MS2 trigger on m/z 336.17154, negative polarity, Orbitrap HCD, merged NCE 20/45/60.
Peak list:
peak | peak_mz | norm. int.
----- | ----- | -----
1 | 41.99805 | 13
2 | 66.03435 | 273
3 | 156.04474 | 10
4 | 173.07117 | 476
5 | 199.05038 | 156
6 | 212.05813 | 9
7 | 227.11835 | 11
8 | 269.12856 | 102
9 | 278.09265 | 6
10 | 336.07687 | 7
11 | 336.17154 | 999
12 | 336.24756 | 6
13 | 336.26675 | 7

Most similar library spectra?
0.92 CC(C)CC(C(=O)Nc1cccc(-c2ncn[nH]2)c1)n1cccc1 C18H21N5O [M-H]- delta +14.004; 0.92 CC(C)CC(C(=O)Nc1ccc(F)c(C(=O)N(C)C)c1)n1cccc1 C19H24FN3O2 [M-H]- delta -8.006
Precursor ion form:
[M-H]-
Formula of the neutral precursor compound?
C20H23N3O2
Key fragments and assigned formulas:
199.05038 C11H7N2O2-, 173.07117 C10H9N2O-, 66.03435 C4H4N-
Which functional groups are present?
amide; benzene ring; pyridine
Enter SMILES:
C(C(C)C)C(C(=O)Nc1ccc2c(C)cc(=O)[nH]c2c1)n1cccc1
